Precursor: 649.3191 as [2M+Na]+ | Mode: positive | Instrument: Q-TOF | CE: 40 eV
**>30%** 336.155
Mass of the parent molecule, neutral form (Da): 313.1651
Give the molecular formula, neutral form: C15H19N7O
Elemental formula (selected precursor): C30H38N14NaO2+
Major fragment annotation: 336.155 C15H19N7NaO+
